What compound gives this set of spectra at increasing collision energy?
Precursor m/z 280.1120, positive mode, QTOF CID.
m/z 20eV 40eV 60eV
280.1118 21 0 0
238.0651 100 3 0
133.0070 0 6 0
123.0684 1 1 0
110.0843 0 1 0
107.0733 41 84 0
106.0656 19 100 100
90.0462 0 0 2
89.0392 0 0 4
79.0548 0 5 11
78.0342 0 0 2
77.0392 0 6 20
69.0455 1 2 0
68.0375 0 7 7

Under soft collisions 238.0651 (C10H12N3O2S+) leads; under hard collisions 106.0656 (C7H8N+) leads.
Question: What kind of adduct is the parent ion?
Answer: [M+H]+
Question: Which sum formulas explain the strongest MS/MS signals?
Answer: 238.0651 C10H12N3O2S+, 107.0733 C7H9N+, 106.0656 C7H8N+, 79.0548 C6H7+, 77.0392 C6H5+
Question: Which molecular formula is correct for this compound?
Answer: C13H17N3O2S
Question: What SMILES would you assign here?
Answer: Cc1ccccc1NS(=O)(=O)c1cnn(C(C)C)c1
